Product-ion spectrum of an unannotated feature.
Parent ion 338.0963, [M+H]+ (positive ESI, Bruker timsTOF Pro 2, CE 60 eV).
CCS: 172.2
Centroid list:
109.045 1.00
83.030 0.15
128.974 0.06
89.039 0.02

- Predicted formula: C17H17ClFNO3
- Can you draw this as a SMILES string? O=C(c1ccoc1Cl)N(Cc1ccc(F)cc1)C1CCOCC1
